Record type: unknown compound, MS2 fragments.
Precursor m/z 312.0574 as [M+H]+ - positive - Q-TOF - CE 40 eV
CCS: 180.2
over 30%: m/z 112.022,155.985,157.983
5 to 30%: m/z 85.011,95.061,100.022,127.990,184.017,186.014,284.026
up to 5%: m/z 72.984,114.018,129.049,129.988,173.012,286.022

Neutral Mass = 311.0495
Precursor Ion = C13H15ClN3O2S+
Fragments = 284.026 C11H11ClN3O2S+, 155.985 C6H3ClNO2+, 129.049 C5H9N2S+, 127.990 C5H3ClNO+, 112.022 C5H6NS+, 100.022 C4H6NS+
Neutral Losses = C2H4 (ethylene) to 284.026
Formula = C13H14ClN3O2S
Rdbe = 8
Groups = amide; pyridine; thiazole; aryl chloride
Smiles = CCOc1ncc(C(=O)NCc2scnc2C)cc1Cl
Name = 5-chloro-6-ethoxy-N-[(4-methyl-1,3-thiazol-5-yl)methyl]pyridine-3-carboxamide
